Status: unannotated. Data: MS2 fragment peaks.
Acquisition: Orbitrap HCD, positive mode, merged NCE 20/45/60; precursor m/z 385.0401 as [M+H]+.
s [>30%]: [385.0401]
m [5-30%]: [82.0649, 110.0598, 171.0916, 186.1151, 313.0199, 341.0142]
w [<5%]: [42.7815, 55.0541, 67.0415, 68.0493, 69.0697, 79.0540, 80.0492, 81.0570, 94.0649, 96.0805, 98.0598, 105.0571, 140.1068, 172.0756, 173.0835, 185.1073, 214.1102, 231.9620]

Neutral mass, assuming [M+H]+: 385.0401 - 1.0073 = 384.0328 Da.
Elemental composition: C15H17IN2O2, -1.7 ppm, RDBE 8.
Fragment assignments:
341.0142 C13H14IN2O+, loss of C2H4O
313.0199 C12H14IN2+, loss of C3H4O2
231.9620 C7H7IN+, loss of C8H11NO2
186.1151 C12H14N2+, loss of C3H4IO2
171.0916 C11H11N2+, loss of C4H7IO2
110.0598 C6H8NO+, loss of C9H10INO
82.0649 C5H8N+, loss of C10H10INO2
Substructures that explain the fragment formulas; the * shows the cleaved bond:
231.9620 *CN(*)c1ccc(I)cc1
110.0598 *C=C(*)N1CCOCC1
The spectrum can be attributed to 1-(4-Iodophenyl)-3-morpholino-5,6-dihydropyridin-2(1H)-one, C15H17IN2O2, O=C1C(N2CCOCC2)=CCCN1c1ccc(I)cc1.
